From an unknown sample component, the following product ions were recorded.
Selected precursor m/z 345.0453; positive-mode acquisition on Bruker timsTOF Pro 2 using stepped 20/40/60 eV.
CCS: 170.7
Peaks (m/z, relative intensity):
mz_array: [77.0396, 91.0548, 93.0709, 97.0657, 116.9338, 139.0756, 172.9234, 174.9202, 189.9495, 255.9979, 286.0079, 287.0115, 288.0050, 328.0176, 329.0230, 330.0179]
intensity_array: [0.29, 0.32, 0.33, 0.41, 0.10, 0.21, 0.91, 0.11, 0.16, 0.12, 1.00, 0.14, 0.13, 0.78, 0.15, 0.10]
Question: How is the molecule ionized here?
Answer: [M+H]+
Question: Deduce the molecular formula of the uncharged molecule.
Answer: C13H17BrN2O4
Question: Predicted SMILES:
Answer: NC(=O)CC(NC(=O)c1ccc(Br)o1)C1CCOCC1
